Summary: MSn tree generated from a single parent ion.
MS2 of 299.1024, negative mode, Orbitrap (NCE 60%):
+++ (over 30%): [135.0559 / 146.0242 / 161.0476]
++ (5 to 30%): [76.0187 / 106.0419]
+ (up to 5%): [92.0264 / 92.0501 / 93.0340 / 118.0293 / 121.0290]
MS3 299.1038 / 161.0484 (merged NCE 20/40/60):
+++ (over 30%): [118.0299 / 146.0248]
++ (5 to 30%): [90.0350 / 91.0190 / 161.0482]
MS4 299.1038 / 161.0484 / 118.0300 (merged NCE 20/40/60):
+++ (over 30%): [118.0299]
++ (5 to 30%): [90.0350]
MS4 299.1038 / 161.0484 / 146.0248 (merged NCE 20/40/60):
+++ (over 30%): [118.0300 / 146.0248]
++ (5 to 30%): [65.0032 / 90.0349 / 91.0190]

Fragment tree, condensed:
C16H15N2O4-, minus C7H8NO2 gives C9H7NO2-, minus C2H3O gives C7H4NO-
C16H15N2O4-, minus C7H8NO2 gives C9H7NO2-, minus CH3 gives C8H4NO2-
adduct	[M-H]-
formula	C16H16N2O4
smiles	COc1cccc(CN(C)C(=O)c2ccc(C(=O)O)cn2)c1
